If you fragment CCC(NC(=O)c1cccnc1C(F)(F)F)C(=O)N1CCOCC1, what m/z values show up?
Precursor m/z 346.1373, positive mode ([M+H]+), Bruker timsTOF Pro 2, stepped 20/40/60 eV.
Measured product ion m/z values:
70.066 = 5 | 88.076 = 52 | 96.024 = 8 | 146.021 = 55 | 174.016 = 100 | 231.075 = 50 | 259.070 = 10
Collision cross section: 171.1
